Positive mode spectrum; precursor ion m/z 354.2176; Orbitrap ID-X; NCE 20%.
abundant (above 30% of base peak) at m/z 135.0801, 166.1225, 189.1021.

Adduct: [M+H]+
Formula: C21H27N3O2
Smiles: COc1ccc(C)cc1CN(C)C(=O)NCC1(c2ccccn2)CCC1
